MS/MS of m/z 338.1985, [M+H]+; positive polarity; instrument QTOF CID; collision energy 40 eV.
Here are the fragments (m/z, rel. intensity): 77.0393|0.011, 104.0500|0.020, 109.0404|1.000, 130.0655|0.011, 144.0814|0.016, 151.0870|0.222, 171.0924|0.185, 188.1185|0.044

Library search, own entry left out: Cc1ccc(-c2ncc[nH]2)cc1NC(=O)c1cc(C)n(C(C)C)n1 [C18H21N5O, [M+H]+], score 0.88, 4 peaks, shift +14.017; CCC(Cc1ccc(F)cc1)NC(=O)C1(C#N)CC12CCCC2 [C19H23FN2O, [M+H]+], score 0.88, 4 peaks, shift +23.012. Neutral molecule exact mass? 337.1903. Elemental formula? C19H23N5O. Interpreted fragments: 188.1185 C11H14N3+, 171.0924 C11H11N2+, 151.0870 C8H11N2O+, 109.0404 C5H5N2O+. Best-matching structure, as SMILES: Cc1c(C(=O)NCCc2cnn(-c3ccccc3)c2)cnn1C(C)C. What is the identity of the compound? 5-methyl-N-[2-(1-phenyl-1H-pyrazol-4-yl)ethyl]-1-(propan-2-yl)-1H-pyrazole-4-carboxamide.
